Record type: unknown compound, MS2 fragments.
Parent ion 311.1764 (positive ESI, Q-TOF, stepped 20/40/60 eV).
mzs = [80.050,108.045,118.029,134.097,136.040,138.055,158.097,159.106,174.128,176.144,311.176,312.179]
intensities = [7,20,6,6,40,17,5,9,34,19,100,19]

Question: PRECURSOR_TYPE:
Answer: [M+H]+
Question: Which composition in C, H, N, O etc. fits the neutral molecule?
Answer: C19H22N2O2
Question: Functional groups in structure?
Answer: amide, phenol, benzene ring, pyridine
Question: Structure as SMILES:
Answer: Cc1nc(O)ccc1C(=O)N1CCc2cc(C(C)C)ccc2C1
